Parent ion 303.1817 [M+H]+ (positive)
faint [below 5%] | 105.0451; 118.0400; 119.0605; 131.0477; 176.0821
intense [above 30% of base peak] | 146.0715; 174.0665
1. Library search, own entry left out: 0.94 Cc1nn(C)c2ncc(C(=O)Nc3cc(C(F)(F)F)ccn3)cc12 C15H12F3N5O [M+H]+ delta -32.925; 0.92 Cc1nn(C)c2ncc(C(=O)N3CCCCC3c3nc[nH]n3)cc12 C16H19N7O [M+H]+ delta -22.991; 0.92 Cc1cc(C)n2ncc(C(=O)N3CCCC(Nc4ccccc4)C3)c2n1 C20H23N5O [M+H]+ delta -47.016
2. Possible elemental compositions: C16H22N4O2 (+0.5 ppm), C9H22N10S (-1.8 ppm), C16H30OS2 (+2.0 ppm), C15H26O6 (+4.9 ppm), C16H27FO2S (+9.4 ppm); 17 CHNOPSFCl formulas within 10 ppm
3. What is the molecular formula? C16H22N4O2
4. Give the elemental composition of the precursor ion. C16H23N4O2+
5. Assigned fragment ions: 176.0821 C9H10N3O+; 174.0665 C9H8N3O+; 146.0715 C8H8N3+
6. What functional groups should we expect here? amide; pyridine; piperidine; pyrazole
7. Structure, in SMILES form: CCOC1CCN(C(=O)c2cnc3c(c2)c(C)nn3C)CC1
8. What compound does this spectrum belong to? 1-{1,3-dimethyl-1H-pyrazolo[3,4-b]pyridine-5-carbonyl}-4-ethoxypiperidine
9. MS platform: Bruker timsTOF Pro 2
10. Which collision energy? 40 eV
11. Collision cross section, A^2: 177.3
